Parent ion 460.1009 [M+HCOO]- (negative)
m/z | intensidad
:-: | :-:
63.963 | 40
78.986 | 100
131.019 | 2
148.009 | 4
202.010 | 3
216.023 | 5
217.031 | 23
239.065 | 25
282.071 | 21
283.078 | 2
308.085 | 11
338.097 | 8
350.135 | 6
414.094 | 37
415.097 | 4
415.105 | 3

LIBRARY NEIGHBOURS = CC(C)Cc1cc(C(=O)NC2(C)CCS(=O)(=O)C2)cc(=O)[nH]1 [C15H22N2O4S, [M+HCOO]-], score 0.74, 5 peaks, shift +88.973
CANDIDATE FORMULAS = C20H21N3O3S2 (+0.6 ppm), C11H25Cl2F2N5O3S (+0.9 ppm), C14H24Cl2FN5O2S (+3.7 ppm); 206 CHNOPSFCl formulas within 10 ppm
FORMULA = C20H21N3O3S2
SMILES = CC1(NC(=O)c2cn(Cc3ccccc3)nc2-c2cccs2)CCS(=O)(=O)C1
INSTRUMENT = Bruker timsTOF Pro 2
COLLISION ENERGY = 40 eV
CCS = 211.8
